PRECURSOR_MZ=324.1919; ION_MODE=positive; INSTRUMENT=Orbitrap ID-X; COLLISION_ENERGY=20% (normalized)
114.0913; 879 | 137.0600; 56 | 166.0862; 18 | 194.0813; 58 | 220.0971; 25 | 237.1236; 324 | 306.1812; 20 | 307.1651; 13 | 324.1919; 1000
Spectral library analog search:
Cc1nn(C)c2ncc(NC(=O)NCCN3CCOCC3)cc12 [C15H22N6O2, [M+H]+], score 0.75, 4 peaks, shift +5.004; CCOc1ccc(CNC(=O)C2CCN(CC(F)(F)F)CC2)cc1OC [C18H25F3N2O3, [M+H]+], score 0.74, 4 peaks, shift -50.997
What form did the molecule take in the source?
[M+H]+
Which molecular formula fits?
C16H25N3O4
Note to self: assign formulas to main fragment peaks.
237.1236 C12H17N2O3+; 194.0813 C10H12NO3+; 137.0600 C8H9O2+; 114.0913 C6H12NO+
What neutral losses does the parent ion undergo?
C4H9NO (morpholine) to 237.1236
Name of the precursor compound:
2-[2-methoxy-6-({[2-(morpholin-4-yl)ethyl]amino}methyl)phenoxy]acetamide
Assigned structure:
COc1cccc(CNCCN2CCOCC2)c1OCC(N)=O
